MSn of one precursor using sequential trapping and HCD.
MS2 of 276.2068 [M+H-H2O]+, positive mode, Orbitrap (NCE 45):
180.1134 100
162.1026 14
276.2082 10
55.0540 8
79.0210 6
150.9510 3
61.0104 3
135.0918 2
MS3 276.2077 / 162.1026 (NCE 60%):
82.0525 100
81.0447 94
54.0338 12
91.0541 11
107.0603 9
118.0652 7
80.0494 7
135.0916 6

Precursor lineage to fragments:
C16H26N3O+, minus C7H14O gives C9H12N3+
{"formula": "C16H27N3O2", "smiles": "CC1CCC(n2cnc(CC(CCCN)C(=O)O)c2)CC1"}
